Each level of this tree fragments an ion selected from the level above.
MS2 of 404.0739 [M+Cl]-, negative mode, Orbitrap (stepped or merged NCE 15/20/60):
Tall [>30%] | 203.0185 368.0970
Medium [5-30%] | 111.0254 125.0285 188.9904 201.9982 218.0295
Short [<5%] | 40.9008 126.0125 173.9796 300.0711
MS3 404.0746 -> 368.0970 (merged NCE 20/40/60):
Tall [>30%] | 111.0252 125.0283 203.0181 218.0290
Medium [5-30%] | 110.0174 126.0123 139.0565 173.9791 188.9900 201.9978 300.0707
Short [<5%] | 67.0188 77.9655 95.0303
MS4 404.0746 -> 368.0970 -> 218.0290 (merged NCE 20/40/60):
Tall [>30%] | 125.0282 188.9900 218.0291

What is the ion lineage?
C17H20ClFNO5S- -(ClH)-> C17H19FNO5S- -(C9H10O2)-> C8H9FNO3S-
Q: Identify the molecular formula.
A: C17H20FNO5S
Q: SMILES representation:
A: CCOc1ccc(S(=O)(=O)NCC(O)(c2ccco2)C2CC2)cc1F
